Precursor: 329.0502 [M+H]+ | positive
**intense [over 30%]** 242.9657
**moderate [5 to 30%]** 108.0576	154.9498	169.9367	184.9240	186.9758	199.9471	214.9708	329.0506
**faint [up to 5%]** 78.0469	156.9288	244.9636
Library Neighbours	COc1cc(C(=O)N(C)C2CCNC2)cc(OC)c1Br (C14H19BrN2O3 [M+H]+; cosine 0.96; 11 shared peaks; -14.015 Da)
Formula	C13H17BrN2O3
Smiles	COc1cc(C(=O)N2CCNCC2)cc(OC)c1Br
Instrument	Bruker timsTOF Pro 2
Collision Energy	stepped 20/40/60 eV
Ccs	169.1
